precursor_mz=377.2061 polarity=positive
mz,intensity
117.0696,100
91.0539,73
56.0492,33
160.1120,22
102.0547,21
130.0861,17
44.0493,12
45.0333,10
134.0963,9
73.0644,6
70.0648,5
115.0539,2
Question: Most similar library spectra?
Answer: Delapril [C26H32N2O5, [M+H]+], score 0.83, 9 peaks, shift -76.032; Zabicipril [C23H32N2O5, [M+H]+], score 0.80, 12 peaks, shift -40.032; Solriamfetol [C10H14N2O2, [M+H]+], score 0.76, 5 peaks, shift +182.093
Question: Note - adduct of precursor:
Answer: [M+H]+
Question: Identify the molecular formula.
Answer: C20H28N2O5
Question: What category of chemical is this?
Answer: Carboxylic acids and derivatives / Amino acids, peptides, and analogues
Question: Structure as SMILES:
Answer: CCOC(=O)C(CCc1ccccc1)NC(C)C(=O)N1CCCC1C(=O)O
Question: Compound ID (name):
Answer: enalapril
Question: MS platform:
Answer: Orbitrap ID-X
Question: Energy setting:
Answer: NCE 60%
